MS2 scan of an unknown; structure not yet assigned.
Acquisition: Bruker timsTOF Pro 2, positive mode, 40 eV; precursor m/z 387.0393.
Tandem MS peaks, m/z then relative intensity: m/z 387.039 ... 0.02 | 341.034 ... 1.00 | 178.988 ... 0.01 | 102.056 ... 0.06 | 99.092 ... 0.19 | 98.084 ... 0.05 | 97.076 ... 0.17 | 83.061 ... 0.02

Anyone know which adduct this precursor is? [M+H]+
What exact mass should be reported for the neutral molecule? 386.0315
Main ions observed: 341.034 C12H13ClF3N2O2S+, 102.056 C4H8NO2+, 99.092 C5H11N2+, 98.084 C5H10N2+, 97.076 C5H9N2+
Peak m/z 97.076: C5H9N2+
Composition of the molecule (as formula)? C13H14ClF3N2O4S
Detected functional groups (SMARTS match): carboxylic acid; tertiary amine; sulfonamide; benzene ring; piperazine; trifluoromethyl; aryl chloride
Propose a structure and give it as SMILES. O=C(O)CN1CCN(S(=O)(=O)c2ccc(Cl)c(C(F)(F)F)c2)CC1
Compound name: 2-{4-[4-chloro-3-(trifluoromethyl)benzenesulfonyl]piperazin-1-yl}acetic acid
